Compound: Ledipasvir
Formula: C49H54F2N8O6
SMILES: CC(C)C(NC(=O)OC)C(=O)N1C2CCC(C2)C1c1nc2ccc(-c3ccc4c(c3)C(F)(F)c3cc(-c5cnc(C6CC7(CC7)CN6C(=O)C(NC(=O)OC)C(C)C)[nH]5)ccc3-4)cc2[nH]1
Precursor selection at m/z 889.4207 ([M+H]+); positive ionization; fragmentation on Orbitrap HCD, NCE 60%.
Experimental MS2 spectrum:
463.174; I=16
385.129; I=25
130.087; I=53 <C6H12NO2+>
98.060; I=27
96.081; I=100 <C6H10N+>
68.050; I=27
